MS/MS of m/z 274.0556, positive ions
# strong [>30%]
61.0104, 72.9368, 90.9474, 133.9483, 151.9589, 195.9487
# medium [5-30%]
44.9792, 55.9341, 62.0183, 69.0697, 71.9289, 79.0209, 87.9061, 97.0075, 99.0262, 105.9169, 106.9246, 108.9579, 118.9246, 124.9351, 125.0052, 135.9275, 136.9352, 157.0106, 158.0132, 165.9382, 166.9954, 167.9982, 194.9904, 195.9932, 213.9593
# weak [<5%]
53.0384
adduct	[M+H]+
candidate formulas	C9H6F3N5O2 (+3.5 ppm), C11H15NO3S2 (-3.7 ppm), C11H12FNO4S (+4.5 ppm), C9H9F2N5OS (-4.6 ppm), C7H12FNO9 (-4.7 ppm); 15 CHNOPSFCl formulas within 5 ppm
formula	C11H15NO3S2
smiles	C1(CC)(S(=O)(=O)NC(=O)c2ccc(C)s2)CC1
instrument	Orbitrap ID-X
collision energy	stepped or merged NCE 20/30/60
